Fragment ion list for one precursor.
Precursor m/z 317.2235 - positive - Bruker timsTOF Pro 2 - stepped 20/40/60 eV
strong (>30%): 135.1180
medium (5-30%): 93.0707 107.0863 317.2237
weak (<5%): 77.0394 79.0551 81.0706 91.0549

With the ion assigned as [M+H]+, the free molecule has mass 317.2235 - 1.0073 = 316.2162.
Mass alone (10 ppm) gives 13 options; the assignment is C19H28N2O2, error +3.6 ppm, RDBE 7.
Going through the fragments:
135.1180 C10H15+, loss of C9H14N2O2
107.0863 C8H11+, loss of C11H18N2O2
93.0707 C7H9+, loss of C12H20N2O2
79.0551 C6H7+, loss of C13H22N2O2
Likely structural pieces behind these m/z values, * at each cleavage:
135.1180 *C12CC3CC(CC(C3)C1)C2
Conclusion: N-(adamantan-1-yl)-N-(2-cyanoethyl)oxane-3-carboxamide, C19H28N2O2, N#CCCN(C(=O)C1CCCOC1)C12CC3CC(CC(C3)C1)C2.
